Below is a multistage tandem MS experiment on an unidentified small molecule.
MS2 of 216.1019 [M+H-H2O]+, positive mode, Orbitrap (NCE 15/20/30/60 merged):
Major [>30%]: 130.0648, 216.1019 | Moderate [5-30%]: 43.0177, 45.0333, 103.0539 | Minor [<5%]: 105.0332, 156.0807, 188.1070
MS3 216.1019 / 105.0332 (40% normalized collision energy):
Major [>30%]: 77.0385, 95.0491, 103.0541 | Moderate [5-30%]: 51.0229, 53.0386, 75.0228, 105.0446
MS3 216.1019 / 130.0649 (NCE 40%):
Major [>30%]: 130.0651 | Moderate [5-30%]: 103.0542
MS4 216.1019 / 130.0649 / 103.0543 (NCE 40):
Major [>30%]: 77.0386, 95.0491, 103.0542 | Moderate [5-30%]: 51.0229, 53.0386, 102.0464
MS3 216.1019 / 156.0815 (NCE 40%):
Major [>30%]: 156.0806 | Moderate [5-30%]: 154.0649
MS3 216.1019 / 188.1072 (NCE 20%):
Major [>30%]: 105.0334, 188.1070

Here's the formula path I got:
C13H14NO2+, minus C6H9NO gives C7H5O+
C13H14NO2+, minus C4H6O2 gives C9H8N+, minus CHN gives C8H7+
C13H14NO2+, minus C2H4O2 gives C11H10N+
C13H14NO2+, minus CO gives C12H14NO+
1. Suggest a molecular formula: C13H15NO3
2. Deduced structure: O=C(O)C1CCCN(C(=O)c2ccccc2)C1
